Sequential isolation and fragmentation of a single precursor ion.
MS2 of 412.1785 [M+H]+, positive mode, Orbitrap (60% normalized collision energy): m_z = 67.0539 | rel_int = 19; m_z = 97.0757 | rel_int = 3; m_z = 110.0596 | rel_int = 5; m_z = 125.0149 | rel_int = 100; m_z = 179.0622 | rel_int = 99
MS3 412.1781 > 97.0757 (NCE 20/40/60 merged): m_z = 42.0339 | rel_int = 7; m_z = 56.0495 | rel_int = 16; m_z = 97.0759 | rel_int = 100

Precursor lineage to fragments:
C23H27ClN3O2+ -(C18H18ClNO2)-> C5H9N2+
What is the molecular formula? C23H26ClN3O2. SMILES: Cc1cc(C)n(C(CNC(=O)C2(c3ccc(Cl)cc3)CCCC2)c2ccco2)n1.
